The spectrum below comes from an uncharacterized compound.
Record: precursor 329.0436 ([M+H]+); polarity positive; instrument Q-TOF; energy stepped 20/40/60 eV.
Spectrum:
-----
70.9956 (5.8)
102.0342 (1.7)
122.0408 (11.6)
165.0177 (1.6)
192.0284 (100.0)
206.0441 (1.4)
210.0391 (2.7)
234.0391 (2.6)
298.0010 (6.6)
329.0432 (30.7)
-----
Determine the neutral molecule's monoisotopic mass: 328.0352
Formula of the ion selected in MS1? C13H14FN2O3S2+
Identify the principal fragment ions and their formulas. 298.0010 C12H9FNO3S2+, 192.0284 C10H7FNS+
Peak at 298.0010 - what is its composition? C12H9FNO3S2+
Losses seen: CH5N (methylamine) to 298.0010
Identify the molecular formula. C13H13FN2O3S2
How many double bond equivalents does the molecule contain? 8
Functional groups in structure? amide, benzene ring, thiazole, aryl fluoride
Identify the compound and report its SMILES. CNC(=O)CS(=O)(=O)Cc1csc(-c2ccccc2F)n1
